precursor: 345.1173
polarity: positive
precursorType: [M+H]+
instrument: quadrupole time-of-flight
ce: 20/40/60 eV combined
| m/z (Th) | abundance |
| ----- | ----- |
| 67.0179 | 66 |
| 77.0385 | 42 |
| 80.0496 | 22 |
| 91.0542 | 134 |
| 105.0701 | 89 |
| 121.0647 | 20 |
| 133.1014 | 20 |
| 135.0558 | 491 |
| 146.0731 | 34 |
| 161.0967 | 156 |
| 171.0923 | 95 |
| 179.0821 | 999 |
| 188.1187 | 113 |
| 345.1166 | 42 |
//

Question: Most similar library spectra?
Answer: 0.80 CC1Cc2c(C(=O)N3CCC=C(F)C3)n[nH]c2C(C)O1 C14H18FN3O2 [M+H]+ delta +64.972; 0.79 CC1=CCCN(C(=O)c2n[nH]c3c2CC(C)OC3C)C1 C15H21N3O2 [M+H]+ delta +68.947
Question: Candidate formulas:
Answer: C14H15F3N4O3 (+1.2 ppm), C14H21ClN4O2S (+7.7 ppm), C13H21N4O3PS (+8.2 ppm), C12H14F6N4O (+8.3 ppm), C13H23Cl2FN2O3 (+8.9 ppm); 82 CHNOPSFCl formulas within 10 ppm
Question: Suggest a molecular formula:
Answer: C14H15F3N4O3
Question: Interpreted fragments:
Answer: 135.0558 C7H7N2O+; 67.0179 C4H3O+
Question: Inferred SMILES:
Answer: CC1Cc2c(C(=O)NCc3cc(C(F)(F)F)no3)n[nH]c2C(C)O1
